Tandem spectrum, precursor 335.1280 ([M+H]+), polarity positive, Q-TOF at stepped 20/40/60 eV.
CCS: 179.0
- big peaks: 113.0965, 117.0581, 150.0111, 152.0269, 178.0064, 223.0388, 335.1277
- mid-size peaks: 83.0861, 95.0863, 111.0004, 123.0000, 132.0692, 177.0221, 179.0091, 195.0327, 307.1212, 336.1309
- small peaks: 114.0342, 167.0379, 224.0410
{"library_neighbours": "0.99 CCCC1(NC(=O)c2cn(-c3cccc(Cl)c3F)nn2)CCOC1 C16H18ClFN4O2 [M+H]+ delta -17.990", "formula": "C16H19ClN4O2", "precursor_ion": "C16H20ClN4O2+", "fragments": "223.0388 C9H8ClN4O+; 113.0965 C7H13O+; 111.0004 C6H4Cl+", "rdbe": "9", "smiles": "c1cccc(Cl)c1-n1cc(C(=O)NC2(CCC)CCOC2)nn1"}
